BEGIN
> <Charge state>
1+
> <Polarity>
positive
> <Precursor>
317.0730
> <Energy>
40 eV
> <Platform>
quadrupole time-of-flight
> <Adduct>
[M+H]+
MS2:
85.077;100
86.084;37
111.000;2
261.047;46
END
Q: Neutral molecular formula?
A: C13H17ClN2O3S
Q: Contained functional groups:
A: amide; sulfonamide; benzene ring; piperazine; aryl chloride
Q: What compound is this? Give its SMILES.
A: CCC(=O)N1CCN(S(=O)(=O)c2cccc(Cl)c2)CC1
